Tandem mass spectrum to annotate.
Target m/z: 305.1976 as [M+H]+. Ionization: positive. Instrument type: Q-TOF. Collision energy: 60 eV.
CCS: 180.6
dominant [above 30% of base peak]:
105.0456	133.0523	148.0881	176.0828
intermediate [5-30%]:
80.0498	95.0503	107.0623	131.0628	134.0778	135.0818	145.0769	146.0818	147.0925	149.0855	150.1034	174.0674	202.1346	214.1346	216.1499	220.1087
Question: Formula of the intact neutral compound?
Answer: C16H24N4O2
Question: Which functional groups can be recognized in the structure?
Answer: amide; primary amine; aniline nitrogen; pyridine; morpholine
Question: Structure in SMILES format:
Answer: c1cc(NC(=O)C2(N)CCCC2)c(C)nc1N1CCOCC1
